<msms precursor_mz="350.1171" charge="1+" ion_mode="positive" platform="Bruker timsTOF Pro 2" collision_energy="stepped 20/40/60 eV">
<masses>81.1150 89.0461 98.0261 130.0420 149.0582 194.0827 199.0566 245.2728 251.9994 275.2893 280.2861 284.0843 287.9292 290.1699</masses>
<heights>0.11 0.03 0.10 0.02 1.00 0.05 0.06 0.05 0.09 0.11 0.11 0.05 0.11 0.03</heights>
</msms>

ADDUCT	[M+H]+
FORMULA	C16H19N3O4S
SMILES	CCOc1ccc(C(=O)NCCS(=O)(=O)Nc2ccccn2)cc1
